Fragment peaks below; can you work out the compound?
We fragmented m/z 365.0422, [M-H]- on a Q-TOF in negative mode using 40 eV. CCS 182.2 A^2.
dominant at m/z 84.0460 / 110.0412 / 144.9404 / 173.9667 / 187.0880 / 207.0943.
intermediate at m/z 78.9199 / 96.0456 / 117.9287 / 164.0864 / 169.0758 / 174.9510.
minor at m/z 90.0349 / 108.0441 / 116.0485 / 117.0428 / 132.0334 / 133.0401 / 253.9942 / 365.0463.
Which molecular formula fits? C15H16BrFN4O. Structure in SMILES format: O=C(NCc1[nH]ncc1Br)C1CCN(c2ccccc2F)C1. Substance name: N-[(4-bromo-1H-pyrazol-5-yl)methyl]-1-(2-fluorophenyl)pyrrolidine-3-carboxamide.
